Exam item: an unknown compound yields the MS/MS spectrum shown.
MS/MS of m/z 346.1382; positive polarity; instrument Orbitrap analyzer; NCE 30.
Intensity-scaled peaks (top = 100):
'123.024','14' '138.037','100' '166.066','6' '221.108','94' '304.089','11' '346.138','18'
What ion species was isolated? [M+H]+
Mass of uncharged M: 345.1311
What's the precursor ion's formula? C18H21FN3OS+
What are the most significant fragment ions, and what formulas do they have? 221.108 C12H14FN2O+; 138.037 C7H8NS+; 123.024 C7H4FO+
Deduce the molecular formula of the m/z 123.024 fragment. C7H4FO+
Interpret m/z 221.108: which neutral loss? C6H7NS
What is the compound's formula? C18H20FN3OS
Rings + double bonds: 10
What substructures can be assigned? amide; tertiary amine; benzene ring; piperazine; thiazole; aryl fluoride
Structure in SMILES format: C(c1nc(C2CC2)cs1)N1CCN(C(=O)c2ccc(F)cc2)CC1
